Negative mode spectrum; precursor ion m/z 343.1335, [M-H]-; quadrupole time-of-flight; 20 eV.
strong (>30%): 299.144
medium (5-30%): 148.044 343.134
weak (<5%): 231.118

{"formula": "C15H24N2O5S", "precursor_ion": "C15H23N2O5S-", "smiles": "O=C(O)C1(C(=O)N2CCCC(S(=O)(=O)NC3CCCC3)C2)CC1"}
